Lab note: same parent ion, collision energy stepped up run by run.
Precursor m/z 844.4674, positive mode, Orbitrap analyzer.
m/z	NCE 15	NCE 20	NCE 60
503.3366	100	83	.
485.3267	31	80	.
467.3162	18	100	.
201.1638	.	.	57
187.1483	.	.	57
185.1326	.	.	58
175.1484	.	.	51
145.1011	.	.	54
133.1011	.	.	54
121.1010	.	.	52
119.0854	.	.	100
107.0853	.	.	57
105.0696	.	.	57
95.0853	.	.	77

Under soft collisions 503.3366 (C30H47O6+) leads; under hard collisions 119.0854 (C9H11+) leads.
Question: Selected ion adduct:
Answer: [M+NH4]+
Question: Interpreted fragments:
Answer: 503.3366 C30H47O6+, 485.3267 C30H45O5+, 467.3162 C30H43O4+, 201.1638 C15H21+, 187.1483 C14H19+, 185.1326 C14H17+, 175.1484 C13H19+, 145.1011 C11H13+
Question: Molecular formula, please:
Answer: C42H66O16
Question: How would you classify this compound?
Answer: Triterpenoids
Question: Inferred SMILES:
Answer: CC1(C)CCC2(C(=O)OC3OC(COC4OC(CO)C(O)C(O)C4O)C(O)C(O)C3O)CCC3(C)C(=CCC4C5(C)CCC(O)C(C)(C(=O)O)C5CCC43C)C2C1O
Question: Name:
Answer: 6-O-Hexopyranosyl-1-O-(3,19,23-trihydroxy-23,28-dioxoolean-12-en-28-yl)hexopyranose
